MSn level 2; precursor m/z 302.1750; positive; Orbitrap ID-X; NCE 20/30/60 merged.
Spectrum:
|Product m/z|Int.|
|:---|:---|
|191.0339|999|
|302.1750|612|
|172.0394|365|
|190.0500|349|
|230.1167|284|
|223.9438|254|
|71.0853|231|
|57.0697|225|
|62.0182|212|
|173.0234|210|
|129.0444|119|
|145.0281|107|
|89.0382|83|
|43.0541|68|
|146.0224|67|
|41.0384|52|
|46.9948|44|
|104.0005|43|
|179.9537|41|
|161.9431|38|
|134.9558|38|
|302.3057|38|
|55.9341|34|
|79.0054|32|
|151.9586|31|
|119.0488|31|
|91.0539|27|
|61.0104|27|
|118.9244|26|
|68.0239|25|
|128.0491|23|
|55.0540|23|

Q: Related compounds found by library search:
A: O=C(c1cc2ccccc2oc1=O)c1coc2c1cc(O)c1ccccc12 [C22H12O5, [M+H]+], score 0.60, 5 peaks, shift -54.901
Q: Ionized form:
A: [M+H]+
Q: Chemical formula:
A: C18H23NO3
Q: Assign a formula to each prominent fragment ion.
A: 230.1167 C14H16NO2+, 190.0500 C10H8NO3+, 173.0234 C10H5O3+, 172.0394 C10H6NO2+, 145.0281 C9H5O2+, 71.0853 C5H11+, 57.0697 C4H9+, 43.0541 C3H7+
Q: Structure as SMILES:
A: CCCCC(CC)CNC(=O)c1cc2ccccc2c(=O)o1
